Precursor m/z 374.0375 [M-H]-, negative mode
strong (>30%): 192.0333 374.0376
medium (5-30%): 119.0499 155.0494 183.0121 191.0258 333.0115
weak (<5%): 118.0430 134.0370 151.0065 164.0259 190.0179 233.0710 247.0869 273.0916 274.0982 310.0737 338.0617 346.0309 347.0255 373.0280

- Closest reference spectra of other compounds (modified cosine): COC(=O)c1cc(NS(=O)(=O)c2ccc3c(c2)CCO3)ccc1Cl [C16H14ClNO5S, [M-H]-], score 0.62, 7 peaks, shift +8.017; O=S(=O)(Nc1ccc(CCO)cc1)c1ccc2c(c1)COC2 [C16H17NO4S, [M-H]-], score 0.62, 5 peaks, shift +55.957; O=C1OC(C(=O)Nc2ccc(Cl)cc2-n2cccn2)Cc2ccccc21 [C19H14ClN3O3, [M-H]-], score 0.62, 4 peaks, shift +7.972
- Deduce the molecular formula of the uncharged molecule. C17H14ClN3O3S
- Peak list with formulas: 338.0617 C17H12N3O3S-; 333.0115 C15H10ClN2O3S-; 192.0333 C9H7ClN3-; 183.0121 C8H7O3S-; 119.0499 C8H7O-
- Proposed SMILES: O=S(=O)(Nc1ccc(Cl)cc1-n1cccn1)c1ccc2c(c1)CCO2
- Identify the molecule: N-[4-chloro-2-(1H-pyrazol-1-yl)phenyl]-2,3-dihydro-1-benzofuran-5-sulfonamide
- MS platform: Bruker timsTOF Pro 2
- Collision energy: 40 eV
- CCS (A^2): 188.2
